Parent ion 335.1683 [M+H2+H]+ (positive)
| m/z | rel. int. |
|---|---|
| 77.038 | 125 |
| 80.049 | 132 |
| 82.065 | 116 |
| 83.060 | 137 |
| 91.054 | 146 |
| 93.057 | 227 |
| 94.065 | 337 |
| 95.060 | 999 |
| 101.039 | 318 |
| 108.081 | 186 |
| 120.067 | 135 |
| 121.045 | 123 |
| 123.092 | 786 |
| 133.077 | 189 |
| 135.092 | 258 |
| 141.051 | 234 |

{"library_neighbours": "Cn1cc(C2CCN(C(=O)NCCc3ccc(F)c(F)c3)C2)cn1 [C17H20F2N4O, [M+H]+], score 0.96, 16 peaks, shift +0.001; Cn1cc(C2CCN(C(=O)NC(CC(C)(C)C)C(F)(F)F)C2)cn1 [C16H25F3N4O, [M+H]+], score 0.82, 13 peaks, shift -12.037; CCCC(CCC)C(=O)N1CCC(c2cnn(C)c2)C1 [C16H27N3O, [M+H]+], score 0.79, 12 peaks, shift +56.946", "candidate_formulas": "C14H19F3N4O2 (-1.9 ppm), C14H28ClF2O2P (-9.0 ppm), C15H28Cl2F2O (-9.5 ppm); 51 CHNOPSFCl formulas within 10 ppm", "formula": "C14H19F3N4O2", "precursor_ion": "C14H22F3N4O2+", "rdbe": "6", "groups": "tertiary amine, urea, pyridine, trifluoromethyl", "smiles": "CN1CCCN(C(=O)Nc2ccnc(OCC(F)(F)F)c2)CC1", "name": "4-methyl-N-[2-(2,2,2-trifluoroethoxy)pyridin-4-yl]-1,4-diazepane-1-carboxamide", "instrument": "Bruker timsTOF Pro 2", "collision_energy": "60 eV", "ccs": "166.5"}
